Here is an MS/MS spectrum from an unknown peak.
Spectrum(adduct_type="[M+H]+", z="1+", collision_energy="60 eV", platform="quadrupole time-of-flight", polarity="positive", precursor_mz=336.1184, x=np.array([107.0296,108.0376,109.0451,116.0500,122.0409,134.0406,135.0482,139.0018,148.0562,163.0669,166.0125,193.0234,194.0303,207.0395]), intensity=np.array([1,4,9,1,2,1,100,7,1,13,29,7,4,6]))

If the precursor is [M+H]+, then M = 336.1184 - 1.0073 = 335.1111 Da.
Considering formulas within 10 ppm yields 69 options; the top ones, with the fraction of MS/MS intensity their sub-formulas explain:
C9H18FN9S2 +0.2 ppm, 93%
C13H19F2N3O3S -1.2 ppm, 96%
C16H18FN3O2S +2.2 ppm, 100%
C14H23FNO3PS -2.7 ppm, 100%
C14H20F2NO4P +3.9 ppm, 100%
Fragments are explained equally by C16H18FN3O2S and C14H20F2NO4P; identified formula C16H18FN3O2S (+2.2 ppm, RDBE 9).
Explained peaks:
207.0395 C10H8FN2S+, loss of C6H11NO2
194.0303 C9H7FN2S+, loss of C7H12NO2
193.0234 C9H6FN2S+, loss of C7H13NO2
163.0669 C9H8FN2+, loss of C7H11NO2S
109.0451 C7H6F+, loss of C9H13N3O2S; fluorobenzyl
The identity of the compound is O=C(CSc1ncc(-c2ccc(F)cc2)[nH]1)NCC1CCCO1, formula C16H18FN3O2S.
